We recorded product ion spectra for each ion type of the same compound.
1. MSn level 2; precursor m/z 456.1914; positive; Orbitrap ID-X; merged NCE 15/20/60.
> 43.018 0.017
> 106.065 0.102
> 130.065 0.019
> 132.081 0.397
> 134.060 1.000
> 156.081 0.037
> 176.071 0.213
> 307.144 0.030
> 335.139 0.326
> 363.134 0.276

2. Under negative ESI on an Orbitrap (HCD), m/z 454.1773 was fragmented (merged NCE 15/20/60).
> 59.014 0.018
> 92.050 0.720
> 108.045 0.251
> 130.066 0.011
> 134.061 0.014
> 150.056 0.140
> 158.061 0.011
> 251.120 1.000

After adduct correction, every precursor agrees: 455.1841 from 456.1914 as [M+H]+; 455.1846 from 454.1773 as [M-H]-.
{"formula": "C27H25N3O4", "fragments": "from the [M+H]+ precursor, 363.134 C21H19N2O4+; 335.139 C20H19N2O3+; 176.071 C10H10NO2+; 134.060 C8H8NO+; 132.081 C9H10N+", "smiles": "CC(=O)N1CC(C(=O)N2c3ccccc3CCC2C(=O)Nc2ccccc2)Oc2ccccc21"}
